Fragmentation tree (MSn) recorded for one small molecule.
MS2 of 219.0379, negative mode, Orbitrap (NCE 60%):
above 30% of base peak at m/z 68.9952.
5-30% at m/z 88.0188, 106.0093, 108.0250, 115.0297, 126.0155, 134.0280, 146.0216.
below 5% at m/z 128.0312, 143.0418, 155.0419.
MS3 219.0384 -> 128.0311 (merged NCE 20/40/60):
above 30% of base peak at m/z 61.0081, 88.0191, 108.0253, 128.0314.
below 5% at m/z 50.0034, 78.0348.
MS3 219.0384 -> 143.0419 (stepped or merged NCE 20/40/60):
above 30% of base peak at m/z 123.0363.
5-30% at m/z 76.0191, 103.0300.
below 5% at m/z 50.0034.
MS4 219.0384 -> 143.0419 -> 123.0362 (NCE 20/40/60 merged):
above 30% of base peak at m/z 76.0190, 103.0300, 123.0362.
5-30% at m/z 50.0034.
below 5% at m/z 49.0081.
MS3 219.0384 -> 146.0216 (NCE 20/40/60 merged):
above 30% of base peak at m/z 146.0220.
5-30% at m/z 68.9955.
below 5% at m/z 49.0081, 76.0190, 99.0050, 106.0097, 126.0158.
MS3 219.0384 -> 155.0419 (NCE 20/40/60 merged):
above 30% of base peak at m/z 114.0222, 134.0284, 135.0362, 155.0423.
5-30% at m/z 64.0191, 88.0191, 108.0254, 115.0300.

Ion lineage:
C8H6F3N2O2- -(C2H2FNO2)-> C6H4F2N-
C8H6F3N2O2- -(C2HFO2)-> C6H5F2N2- -(FH)-> C6H4FN2-
C8H6F3N2O2- -(C2H3NO2)-> C6H3F3N-
C8H6F3N2O2- -(CHFO2)-> C7H5F2N2-
Adduct: [M-H]-
Formula: C8H7F3N2O2
Smiles: O=C(O)CNc1ccc(C(F)(F)F)cn1
